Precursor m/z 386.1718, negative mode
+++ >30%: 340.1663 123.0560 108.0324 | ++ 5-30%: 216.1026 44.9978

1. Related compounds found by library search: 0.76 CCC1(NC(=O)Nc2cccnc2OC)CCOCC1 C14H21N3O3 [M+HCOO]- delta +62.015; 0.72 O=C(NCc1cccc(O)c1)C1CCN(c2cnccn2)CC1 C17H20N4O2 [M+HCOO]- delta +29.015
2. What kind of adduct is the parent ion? [M+HCOO]-
3. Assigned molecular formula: C19H23N3O3
4. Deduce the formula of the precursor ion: C20H24N3O5-
5. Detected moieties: methoxy, urea, benzene ring, pyridine
6. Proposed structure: COc1ccc(NC(=O)NC(CC2CCOC2)c2ccccc2)cn1
7. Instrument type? Orbitrap ID-X
8. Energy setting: merged NCE 15/20/60
